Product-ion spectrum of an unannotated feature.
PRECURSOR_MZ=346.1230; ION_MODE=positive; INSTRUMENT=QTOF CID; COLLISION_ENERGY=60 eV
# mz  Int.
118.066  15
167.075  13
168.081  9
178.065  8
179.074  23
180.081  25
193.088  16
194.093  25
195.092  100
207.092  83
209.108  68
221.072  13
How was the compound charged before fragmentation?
[M+H]+
Neutral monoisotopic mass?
345.1147
Report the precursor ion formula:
C17H20N3O3S+
Which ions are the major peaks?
209.108 C14H13N2+, 207.092 C14H11N2+, 195.092 C13H11N2+, 180.081 C13H10N+, 118.066 C8H8N+
Q: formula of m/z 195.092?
C13H11N2+
Which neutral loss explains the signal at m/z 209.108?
C3H7NO3S
Give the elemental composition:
C17H19N3O3S
Determine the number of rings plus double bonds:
10
Annotated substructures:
amide, aniline nitrogen, sulfonamide, benzene ring
Identify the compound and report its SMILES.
CS(=O)(=O)NCC(=O)Nc1ccc(N2CCc3ccccc32)cc1
Compound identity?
N-[4-(2,3-dihydro-1H-indol-1-yl)phenyl]-2-methanesulfonamidoacetamide
